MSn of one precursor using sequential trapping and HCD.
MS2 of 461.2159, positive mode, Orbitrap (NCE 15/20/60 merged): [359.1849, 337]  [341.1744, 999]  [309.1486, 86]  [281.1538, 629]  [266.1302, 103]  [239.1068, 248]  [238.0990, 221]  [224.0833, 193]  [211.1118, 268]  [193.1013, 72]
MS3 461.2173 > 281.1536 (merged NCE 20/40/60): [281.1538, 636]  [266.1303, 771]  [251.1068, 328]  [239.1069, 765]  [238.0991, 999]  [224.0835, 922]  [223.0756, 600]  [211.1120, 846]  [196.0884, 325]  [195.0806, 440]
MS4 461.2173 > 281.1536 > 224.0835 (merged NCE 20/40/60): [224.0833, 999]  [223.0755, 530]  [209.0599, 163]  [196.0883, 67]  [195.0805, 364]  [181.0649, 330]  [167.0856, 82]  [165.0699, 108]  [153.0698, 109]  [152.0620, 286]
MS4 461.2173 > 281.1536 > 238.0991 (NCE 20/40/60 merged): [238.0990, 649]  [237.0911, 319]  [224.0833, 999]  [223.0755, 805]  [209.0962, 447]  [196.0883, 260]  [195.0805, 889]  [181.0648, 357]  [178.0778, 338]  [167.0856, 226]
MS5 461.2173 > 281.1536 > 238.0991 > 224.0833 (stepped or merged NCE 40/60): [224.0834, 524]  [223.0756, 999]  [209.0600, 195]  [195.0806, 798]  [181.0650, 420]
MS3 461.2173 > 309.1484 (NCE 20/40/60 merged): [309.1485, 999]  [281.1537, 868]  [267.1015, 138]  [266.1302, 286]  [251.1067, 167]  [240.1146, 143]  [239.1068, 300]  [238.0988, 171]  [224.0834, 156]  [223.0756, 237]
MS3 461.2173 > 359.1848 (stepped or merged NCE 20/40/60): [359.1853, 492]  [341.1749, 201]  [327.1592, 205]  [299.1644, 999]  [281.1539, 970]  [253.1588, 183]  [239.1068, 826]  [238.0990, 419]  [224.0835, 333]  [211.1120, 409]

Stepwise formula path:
C25H33O8+ -(C6H12O6)-> C19H21O2+ -(C4H9)-> C15H12O2+
C25H33O8+ -(C6H12O6)-> C19H21O2+ -(C3H7)-> C16H14O2+ -(CH2)-> C15H12O2+
C25H33O8+ -(C5H12O5)-> C20H21O3+
C25H33O8+ -(C4H6O3)-> C21H27O5+
What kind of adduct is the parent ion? [M+H]+. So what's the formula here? C25H32O8. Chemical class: Diterpenoids. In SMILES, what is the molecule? O=C(C)OC1CCC(C)(C(=O)OC)C2C(OC(C)=O)C(=O)c3cc(C(C)C)cc(O)c3C12C.
